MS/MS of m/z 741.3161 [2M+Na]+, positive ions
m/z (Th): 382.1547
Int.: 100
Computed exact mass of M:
359.1645
Give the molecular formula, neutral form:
C19H22FN3O3
What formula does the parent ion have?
C38H44F2N6NaO6+
MS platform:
Bruker timsTOF Pro 2
Energy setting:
20 eV
Collision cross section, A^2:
273.6
